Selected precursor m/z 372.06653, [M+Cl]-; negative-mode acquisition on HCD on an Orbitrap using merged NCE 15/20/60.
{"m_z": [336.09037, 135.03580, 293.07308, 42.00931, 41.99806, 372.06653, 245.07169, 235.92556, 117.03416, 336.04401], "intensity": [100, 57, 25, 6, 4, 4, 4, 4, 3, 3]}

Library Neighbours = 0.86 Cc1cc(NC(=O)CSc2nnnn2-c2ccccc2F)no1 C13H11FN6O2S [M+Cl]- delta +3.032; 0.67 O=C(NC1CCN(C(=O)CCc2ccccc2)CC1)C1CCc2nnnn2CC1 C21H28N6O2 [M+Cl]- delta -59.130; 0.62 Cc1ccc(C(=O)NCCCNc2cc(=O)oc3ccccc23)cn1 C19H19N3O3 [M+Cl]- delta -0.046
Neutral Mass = 337.0975
Formula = C17H12FN5O2
Fragments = 336.09037 C17H11FN5O2-; 117.03416 C8H5O-; 41.99806 CNO-
Diagnostic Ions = 41.99806 = cyanate
Smiles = O=C(NCc1nnnn1-c1ccc(F)cc1)c1cc2ccccc2o1
